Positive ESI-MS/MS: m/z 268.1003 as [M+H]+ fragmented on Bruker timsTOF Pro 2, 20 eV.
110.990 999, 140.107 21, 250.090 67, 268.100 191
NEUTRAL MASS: 267.0929
CANDIDATE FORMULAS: C13H17NO3S (+0.4 ppm), C8H18ClN5OS (+3.6 ppm), C10H19Cl2N3O (+9.4 ppm); 19 CHNOPSFCl formulas within 10 ppm
FORMULA: C13H17NO3S
SMILES: C(=O)(c1ccsc1)N1CCCC(CCC(=O)O)C1
NAME: 3-[1-(thiophene-3-carbonyl)piperidin-3-yl]propanoic acid
